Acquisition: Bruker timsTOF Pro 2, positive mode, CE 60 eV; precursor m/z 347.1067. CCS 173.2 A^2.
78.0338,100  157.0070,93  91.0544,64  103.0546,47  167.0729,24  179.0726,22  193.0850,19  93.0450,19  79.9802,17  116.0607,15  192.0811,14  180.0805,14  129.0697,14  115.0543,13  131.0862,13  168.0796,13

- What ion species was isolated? [M+H]+
- MolecularFormula: C17H18N2O4S
- Formula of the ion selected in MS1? C17H19N2O4S+
- Assign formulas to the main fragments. 157.0070 C5H5N2O2S+; 91.0544 C7H7+; 78.0338 C5H4N+
- Proposed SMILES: S(=O)(=O)(NCC1(c2ccccc2)CC1)c1ccc(C(=O)OC)nc1
- Compound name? methyl 5-{[(1-phenylcyclopropyl)methyl]sulfamoyl}pyridine-2-carboxylate
